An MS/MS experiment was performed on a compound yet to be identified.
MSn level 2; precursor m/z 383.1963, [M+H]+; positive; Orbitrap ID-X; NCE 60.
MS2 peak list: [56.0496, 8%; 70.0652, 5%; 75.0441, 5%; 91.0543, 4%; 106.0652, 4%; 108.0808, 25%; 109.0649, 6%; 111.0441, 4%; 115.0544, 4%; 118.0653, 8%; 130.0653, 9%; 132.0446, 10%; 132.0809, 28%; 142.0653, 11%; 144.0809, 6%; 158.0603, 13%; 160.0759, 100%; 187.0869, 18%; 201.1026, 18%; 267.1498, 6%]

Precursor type [M+H]+; M(neutral) = 383.1963 - 1.0073 = 382.1890 Da.
5 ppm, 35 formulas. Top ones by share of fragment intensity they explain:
C22H26N2O4 -0.6 ppm, 100%
C17H27ClN6O2 +1.6 ppm, 98%
C16H27N6O3P +2.1 ppm, 100%
C15H23FN8O3 +3.4 ppm, 100%
Rather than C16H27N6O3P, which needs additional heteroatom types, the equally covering C22H26N2O4 is selected (-0.6 ppm, RDBE 11).
The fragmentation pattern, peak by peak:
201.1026 C12H13N2O+, loss of C10H14O3
187.0869 C11H11N2O+, loss of C11H16O3
160.0759 C10H10NO+, loss of C12H17NO3
132.0809 C9H10N+, loss of C13H17NO4
108.0808 C7H10N+, loss of C15H17NO4
Portions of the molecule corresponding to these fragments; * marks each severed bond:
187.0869 *C1N(*)CCC12C(=O)Nc1ccccc12
160.0759 *CCC1(*)C(=O)Nc2ccccc21
What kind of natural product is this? Alkaloids > Tryptophan alkaloids > Simple oxindole alkaloids
Annotation: C=CC1CN2CCC3(C(=O)Nc4ccccc43)C2CC1C(=COC)C(=O)OC, C22H26N2O4
